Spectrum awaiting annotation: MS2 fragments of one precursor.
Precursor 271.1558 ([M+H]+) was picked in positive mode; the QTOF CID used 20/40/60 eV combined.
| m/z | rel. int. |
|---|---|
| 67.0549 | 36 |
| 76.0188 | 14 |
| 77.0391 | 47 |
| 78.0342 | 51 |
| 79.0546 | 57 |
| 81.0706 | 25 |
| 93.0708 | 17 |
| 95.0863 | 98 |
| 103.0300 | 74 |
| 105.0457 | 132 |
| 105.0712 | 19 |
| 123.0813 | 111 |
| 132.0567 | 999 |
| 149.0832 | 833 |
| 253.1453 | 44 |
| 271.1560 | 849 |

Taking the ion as [M+H]+, the neutral mass is 271.1558 - 1.0073 = 270.1485 Da.
Accurate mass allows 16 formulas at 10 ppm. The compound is C15H18N4O (+1.7 ppm, 9 rings plus double bonds).
Consistent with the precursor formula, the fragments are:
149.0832 C7H9N4+, loss of C8H10O
132.0567 C7H6N3+, loss of C8H13NO
123.0813 C8H11O+, loss of C7H8N4
103.0300 C6H3N2+, loss of C9H16N2O
95.0863 C7H11+, loss of C8H8N4O
Annotated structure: N-({3H-imidazo[4,5-b]pyridin-2-yl}methyl)spiro[2.4]heptane-1-carboxamide (C15H18N4O), O=C(NCc1nc2cccnc2[nH]1)C1CC12CCCC2
